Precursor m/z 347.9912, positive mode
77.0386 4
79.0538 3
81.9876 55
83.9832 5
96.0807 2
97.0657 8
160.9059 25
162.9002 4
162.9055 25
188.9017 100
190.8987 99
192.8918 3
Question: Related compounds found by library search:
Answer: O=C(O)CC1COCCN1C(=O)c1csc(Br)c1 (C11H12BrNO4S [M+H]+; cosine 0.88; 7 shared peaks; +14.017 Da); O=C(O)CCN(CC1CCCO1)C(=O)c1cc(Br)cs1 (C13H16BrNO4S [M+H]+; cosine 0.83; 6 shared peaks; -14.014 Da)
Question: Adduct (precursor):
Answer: [M+H]+
Question: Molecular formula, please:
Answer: C12H14BrNO4S
Question: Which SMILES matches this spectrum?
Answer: O=C(NCC1(C(=O)O)CCOCC1)c1csc(Br)c1
Question: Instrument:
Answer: Bruker timsTOF Pro 2
Question: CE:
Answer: 60 eV
Question: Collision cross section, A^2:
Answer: 168.5
